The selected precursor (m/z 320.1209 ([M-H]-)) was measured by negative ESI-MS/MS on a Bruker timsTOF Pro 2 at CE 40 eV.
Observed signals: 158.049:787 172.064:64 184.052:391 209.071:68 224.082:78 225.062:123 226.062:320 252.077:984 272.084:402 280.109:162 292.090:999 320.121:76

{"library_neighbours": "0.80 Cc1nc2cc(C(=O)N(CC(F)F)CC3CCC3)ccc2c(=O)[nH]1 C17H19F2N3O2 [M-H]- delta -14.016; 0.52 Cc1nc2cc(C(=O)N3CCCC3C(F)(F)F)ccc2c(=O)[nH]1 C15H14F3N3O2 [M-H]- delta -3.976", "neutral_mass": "321.1289", "formula": "C16H17F2N3O2", "rdbe": "9", "smiles": "Cc1nc2cc(C(=O)N(CC(F)F)C3CCC3)ccc2c(=O)[nH]1"}
